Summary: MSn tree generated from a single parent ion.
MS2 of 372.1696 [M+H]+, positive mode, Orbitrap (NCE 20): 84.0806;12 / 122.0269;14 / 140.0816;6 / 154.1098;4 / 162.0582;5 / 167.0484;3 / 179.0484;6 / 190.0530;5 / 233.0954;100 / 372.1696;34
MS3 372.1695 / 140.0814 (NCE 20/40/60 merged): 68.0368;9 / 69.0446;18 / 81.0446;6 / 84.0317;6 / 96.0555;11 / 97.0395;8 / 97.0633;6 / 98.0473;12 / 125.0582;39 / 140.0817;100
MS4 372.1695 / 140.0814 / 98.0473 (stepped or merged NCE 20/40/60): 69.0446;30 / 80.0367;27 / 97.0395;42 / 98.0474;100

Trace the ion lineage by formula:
C15H26N5O4S+, minus C9H16N2O3S gives C6H10N3O+, minus C2H4N gives C4H6N2O+
Formula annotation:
C15H25N5O4S
SMILES:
C(C(=O)N1CCCC(Oc2nccnc2N(C)C)C1)N(C)S(C)(=O)=O
